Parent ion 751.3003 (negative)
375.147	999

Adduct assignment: [2M-H]-. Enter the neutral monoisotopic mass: 376.1535. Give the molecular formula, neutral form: C21H20N4O3. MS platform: Bruker timsTOF Pro 2. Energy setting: 20 eV. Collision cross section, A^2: 272.3.
